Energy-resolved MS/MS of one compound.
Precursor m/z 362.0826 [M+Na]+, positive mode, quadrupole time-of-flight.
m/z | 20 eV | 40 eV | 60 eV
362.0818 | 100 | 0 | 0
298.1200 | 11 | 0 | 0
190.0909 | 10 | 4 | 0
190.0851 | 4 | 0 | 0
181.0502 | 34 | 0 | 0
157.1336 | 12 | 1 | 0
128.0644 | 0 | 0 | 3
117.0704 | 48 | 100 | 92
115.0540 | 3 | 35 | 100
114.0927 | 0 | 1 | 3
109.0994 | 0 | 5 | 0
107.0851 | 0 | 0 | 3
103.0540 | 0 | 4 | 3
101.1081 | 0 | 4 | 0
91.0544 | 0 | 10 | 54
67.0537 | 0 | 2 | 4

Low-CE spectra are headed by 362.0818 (C19H17NNaO3S+); high-CE spectra are headed by 115.0540 (C9H7+).
1. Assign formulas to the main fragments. 181.0502 C10H8NNaO+, 117.0704 C9H9+, 115.0540 C9H7+, 91.0544 C7H7+
2. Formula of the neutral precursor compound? C19H17NO3S
3. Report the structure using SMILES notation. O=S(=O)(CC=Cc1ccccc1)Cc1coc(-c2ccccc2)n1
